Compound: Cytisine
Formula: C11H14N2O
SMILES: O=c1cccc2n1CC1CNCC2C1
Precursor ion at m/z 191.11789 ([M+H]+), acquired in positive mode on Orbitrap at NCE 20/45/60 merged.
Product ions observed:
[44.04939, 30] [120.08050, 2] [133.05195, 4] [134.05981, 2] [148.07548, 36] [191.11777, 100]
